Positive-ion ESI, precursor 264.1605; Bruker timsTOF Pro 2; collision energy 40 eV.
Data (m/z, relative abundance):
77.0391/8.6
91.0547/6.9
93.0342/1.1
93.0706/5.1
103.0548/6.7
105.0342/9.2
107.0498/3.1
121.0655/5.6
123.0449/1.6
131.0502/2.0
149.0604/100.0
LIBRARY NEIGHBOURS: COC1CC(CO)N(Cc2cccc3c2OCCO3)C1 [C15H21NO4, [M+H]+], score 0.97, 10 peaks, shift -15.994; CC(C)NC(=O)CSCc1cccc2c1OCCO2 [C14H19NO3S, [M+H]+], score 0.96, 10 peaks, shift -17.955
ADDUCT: [M+H]+
CANDIDATE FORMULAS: C15H21NO3 (+4.1 ppm), C10H22ClN5O (+7.4 ppm), C10H19F2N5O (-9.7 ppm); 10 CHNOPSFCl formulas within 10 ppm
FORMULA: C15H21NO3
FRAGMENTS: 149.0604 C9H9O2+, 105.0342 C7H5O+, 77.0391 C6H5+
DIAGNOSTIC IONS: 91.0547 = benzyl/tropylium, 77.0391 = phenyl
SMILES: C1CC(O)CCC1NCc1cccc2c1OCCO2
